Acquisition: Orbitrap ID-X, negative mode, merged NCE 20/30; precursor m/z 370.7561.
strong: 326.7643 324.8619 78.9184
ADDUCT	[M-H]-
NEUTRAL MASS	371.7632
PRECURSOR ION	C7H2Br3O3-
FRAGMENTS	78.9184 Br-
DIAGNOSTIC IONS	78.9184 = bromide
FORMULA	C7H3Br3O3
RDBE	5
CLASS	Benzene and substituted derivatives / Benzoic acids and derivatives
GROUPS	carboxylic acid, phenol, benzene ring, aryl bromide
SMILES	C(=O)(O)c1c(Br)cc(Br)c(O)c1Br
NAME	2,4,6-Tribromo-3-hydroxybenzoic acid
